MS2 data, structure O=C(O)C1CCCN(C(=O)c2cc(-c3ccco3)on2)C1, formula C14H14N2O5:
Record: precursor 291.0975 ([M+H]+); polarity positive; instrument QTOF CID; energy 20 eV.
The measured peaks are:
BIG PEAKS [over 30%]:
94.065 [C6H8N+] 138.055 [C7H8NO2+] 273.088 [C14H13N2O4+]
MID-SIZE PEAKS [5 to 30%]:
110.060 [C6H8NO+] 128.071 [C6H10NO2+] 162.019 [C8H4NO3+] 217.098 [C12H13N2O2+] 245.093 [C13H13N2O3+] 291.097 [C14H15N2O5+]
SMALL PEAKS [up to 5%]:
67.054 [C5H7+] 84.081 [C5H10N+] 95.013 [C5H3O2+] 113.060 [C6H9O2+] 118.029 [C7H4NO+] 156.066 [C7H10NO3+] 255.077 [C14H11N2O3+]
Collision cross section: 162.8
